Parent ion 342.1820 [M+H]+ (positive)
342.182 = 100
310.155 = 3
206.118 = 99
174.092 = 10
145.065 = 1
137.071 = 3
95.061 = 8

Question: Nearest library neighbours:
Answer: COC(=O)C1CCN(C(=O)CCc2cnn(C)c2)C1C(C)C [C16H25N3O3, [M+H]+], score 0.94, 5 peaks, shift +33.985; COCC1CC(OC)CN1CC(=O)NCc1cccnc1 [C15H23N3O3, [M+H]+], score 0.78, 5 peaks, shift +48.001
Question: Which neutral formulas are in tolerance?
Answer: C12H29ClN5O2P (0.0 ppm), C16H24FN3O4 (-1.1 ppm), C19H23N3O3 (+2.3 ppm), C10H28N7O2PS (-4.6 ppm); 41 CHNOPSFCl formulas within 10 ppm
Question: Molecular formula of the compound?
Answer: C19H23N3O3
Question: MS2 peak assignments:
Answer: 310.155 C18H20N3O2+; 206.118 C12H16NO2+; 174.092 C11H12NO+; 95.061 C5H7N2+
Question: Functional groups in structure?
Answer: ester, amide, methoxy, benzene ring, pyrrolidine, pyrazole
Question: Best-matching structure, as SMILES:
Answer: COC(=O)C1CN(C(=O)CCc2cnn(C)c2)CC1c1ccccc1
Question: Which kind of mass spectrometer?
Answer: Bruker timsTOF Pro 2
Question: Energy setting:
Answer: 20 eV
Question: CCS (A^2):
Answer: 185.8
